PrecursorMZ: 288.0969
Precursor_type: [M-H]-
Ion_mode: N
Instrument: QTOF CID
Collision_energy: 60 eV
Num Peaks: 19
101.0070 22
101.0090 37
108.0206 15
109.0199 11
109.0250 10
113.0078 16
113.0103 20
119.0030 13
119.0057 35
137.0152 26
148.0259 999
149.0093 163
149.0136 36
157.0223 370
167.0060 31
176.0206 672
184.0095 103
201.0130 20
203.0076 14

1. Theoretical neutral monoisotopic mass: 289.1038
2. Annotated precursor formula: C12H13F3N3O2-
3. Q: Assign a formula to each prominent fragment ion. 184.0095 C7H2F2N2O2-, 176.0206 C6H3F3N2O-, 167.0060 C7HF2N2O-, 157.0223 C6H3F2N2O-, 148.0259 C5H3F3N2-
4. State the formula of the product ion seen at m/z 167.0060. C7HF2N2O-
5. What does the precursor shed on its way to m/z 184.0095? C5H11FN
6. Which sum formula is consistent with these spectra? C12H14F3N3O2
7. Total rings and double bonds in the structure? 6
8. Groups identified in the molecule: amide, primary amine, pyridine, trifluoromethyl
9. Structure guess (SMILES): NC1(C(=O)Nc2cc(C(F)(F)F)c[nH]c2=O)CCCC1
